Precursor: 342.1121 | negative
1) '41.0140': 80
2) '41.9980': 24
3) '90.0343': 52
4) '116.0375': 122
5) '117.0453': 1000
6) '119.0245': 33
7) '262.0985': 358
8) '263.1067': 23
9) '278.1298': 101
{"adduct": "[M+Cl]-", "candidate_formulas": "C17H25NS2 (-0.5 ppm), C17H17N5O (-2.0 ppm), C16H21NO5 (+2.4 ppm); 11 CHNOPSFCl formulas within 5 ppm", "formula": "C17H17N5O", "smiles": "CC(C)c1ccc(NC(=O)c2cccc(-n3cnnn3)c2)cc1", "instrument": "Orbitrap ID-X", "collision_energy": "NCE 60"}
